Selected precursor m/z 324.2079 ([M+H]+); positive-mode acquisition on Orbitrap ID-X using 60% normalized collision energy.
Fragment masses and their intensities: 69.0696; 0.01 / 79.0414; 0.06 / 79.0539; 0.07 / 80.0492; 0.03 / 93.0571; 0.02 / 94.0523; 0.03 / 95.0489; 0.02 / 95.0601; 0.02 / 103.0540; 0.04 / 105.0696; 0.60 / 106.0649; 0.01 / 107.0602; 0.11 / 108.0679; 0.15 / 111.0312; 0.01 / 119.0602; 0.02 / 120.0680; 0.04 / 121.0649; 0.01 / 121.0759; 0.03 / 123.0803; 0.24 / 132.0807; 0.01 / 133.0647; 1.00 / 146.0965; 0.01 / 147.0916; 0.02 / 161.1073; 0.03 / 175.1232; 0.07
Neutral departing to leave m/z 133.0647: C11H17N3. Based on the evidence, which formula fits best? C20H25N3O. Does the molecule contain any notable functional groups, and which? amide; aniline nitrogen; benzene ring; pyridine; piperidine. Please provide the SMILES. Cc1ccc(C)c(C(=O)NCC2CCN(c3ccncc3)CC2)c1.
